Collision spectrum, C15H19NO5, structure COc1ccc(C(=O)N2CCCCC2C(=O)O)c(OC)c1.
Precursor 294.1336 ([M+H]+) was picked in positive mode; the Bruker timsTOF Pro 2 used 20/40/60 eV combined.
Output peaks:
77.040 (3, C6H5+), 92.027 (2, C6H4O+), 107.014 (5), 122.037 (11, C7H6O2+), 135.045 (2, C8H7O2+), 150.032 (4), 165.056 (100, C9H9O3+)
